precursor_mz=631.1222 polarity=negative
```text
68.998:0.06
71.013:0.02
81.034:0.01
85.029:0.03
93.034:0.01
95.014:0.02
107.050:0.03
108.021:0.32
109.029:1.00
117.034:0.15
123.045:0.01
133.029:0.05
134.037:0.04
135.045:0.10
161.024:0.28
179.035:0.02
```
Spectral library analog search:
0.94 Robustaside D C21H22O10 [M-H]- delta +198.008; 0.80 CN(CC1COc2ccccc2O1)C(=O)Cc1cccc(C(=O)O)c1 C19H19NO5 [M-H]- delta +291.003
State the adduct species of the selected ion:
[M+Cl]-
Exact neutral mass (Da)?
596.1530
Candidate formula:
C30H28O13
Annotation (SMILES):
C(=CC1(O)C=CC(=O)C=C1)C(=O)OC1C(O)C(COC(=O)C=CC2(O)C=CC(=O)C=C2)OC(Oc2ccc(O)cc2)C1O
MS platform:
Orbitrap ID-X
CE:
60% (normalized)
